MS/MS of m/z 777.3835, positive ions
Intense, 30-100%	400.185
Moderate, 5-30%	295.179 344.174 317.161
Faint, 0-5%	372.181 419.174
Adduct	[2M+Na]+
Formula	C20H23N7O
Groups	amide, benzene ring, piperidine
Smiles	Cc1cccc2c1N(C(=O)C1CCN(c3ccc4nnnn4n3)CC1)CCC2
Name	8-methyl-1-(1-{[1,2,3,4]tetrazolo[1,5-b]pyridazin-6-yl}piperidine-4-carbonyl)-1,2,3,4-tetrahydroquinoline
Instrument	Bruker timsTOF Pro 2
Collision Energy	stepped 20/40/60 eV
Ccs	259.6
